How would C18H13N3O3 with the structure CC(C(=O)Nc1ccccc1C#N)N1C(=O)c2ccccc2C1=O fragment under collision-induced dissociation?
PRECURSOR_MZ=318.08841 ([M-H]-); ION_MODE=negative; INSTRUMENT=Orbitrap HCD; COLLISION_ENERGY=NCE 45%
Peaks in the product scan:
mz,intensity,formula
117.04523,5,C7H5N2-
146.02391,100,C8H4NO2-
159.03174,10,C9H5NO2-
